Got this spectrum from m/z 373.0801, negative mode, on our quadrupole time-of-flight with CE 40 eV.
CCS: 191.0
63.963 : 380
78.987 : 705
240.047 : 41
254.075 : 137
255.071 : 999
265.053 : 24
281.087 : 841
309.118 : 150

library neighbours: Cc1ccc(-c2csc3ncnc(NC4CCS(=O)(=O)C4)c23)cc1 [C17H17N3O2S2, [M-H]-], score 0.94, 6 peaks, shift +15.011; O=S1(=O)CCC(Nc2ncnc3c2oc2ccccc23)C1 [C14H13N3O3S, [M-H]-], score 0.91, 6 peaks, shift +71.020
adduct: [M-H]-
candidate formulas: C17H18N4O2S2 (+0.7 ppm), C13H23FO7S2 (+1.2 ppm), C11H16FN8O2PS (+9.4 ppm); 156 CHNOPSFCl formulas within 10 ppm
formula: C17H18N4O2S2
fragments: 309.118 C17H17N4S-; 281.087 C15H13N4S-; 255.071 C13H11N4S-; 78.987 CH3O2S-; 63.963 O2S-
rdbe: 11
smiles: Cc1sc2nc(-c3cccnc3)nc(NC3CCS(=O)(=O)C3)c2c1C
